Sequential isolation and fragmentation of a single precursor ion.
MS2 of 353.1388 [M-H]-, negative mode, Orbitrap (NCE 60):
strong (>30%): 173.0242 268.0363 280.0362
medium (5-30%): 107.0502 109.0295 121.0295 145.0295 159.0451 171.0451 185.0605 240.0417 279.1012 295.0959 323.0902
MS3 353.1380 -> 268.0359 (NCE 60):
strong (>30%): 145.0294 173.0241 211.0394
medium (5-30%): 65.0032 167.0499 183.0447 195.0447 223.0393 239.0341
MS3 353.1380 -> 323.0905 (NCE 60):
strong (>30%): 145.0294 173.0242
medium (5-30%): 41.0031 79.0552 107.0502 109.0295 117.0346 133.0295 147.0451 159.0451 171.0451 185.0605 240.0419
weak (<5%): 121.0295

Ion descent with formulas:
C21H21O5- -(C6H13)-> C15H8O5-
C21H21O5- -(C2H6)-> C19H15O5-
1. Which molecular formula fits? C21H22O5
2. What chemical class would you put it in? Phenylpropanoids and polyketides > 2-arylbenzofuran flavonoids
3. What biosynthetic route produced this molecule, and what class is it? Shikimates and Phenylpropanoids / Isoflavonoids
4. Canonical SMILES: COc1cc2oc(-c3ccc(O)cc3O)cc2c(OC)c1CC=C(C)C
5. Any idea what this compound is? Gancaonin I
